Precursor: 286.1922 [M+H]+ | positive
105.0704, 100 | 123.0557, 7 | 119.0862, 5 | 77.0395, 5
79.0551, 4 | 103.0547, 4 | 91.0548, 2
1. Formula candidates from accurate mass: C17H23N3O (+2.8 ppm), C7H24FN9S (-3.6 ppm), C16H28ClNO (-3.6 ppm), C10H20FN9 (+8.3 ppm); 11 CHNOPSFCl formulas within 10 ppm
2. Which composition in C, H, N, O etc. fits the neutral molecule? C17H23N3O
3. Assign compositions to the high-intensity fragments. 123.0557 C6H7N2O+; 119.0862 C9H11+; 105.0704 C8H9+
4. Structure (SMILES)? Cc1cc(C(=O)NCc2ccccc2CC(C)C)nn1C
5. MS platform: Bruker timsTOF Pro 2
6. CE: 40 eV
7. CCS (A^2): 173.3
